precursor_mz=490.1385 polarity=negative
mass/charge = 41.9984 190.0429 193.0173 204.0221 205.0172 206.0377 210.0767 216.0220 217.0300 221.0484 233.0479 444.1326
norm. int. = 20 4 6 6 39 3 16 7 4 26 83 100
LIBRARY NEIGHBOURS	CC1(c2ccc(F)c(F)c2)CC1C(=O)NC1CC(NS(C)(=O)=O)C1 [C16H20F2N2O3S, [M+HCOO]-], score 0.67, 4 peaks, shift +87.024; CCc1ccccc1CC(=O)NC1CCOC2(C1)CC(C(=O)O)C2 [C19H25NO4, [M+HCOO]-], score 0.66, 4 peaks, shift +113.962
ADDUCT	[M+HCOO]-
FORMULA	C22H24ClN3O5
FRAGMENTS	444.1326 C22H23ClN3O5-; 233.0479 C12H10ClN2O-; 205.0172 C10H6ClN2O-
GROUPS	amide; lactam; methoxy; aniline nitrogen; benzene ring; piperidine; aryl chloride
SMILES	C1CN(C(=O)c2cc(OC)c(OC)c(OC)c2)CCC12NC(=O)c1ccc(Cl)cc1N2
NAME	7'-CHLORO-1-(3,4,5-TRIMETHOXYBENZOYL)-3',4'-DIHYDRO-1'H-SPIRO[PIPERIDINE-4,2'-QUINAZOLIN]-4'-ONE
INSTRUMENT	Orbitrap ID-X
COLLISION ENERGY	NCE 15/20/60 merged
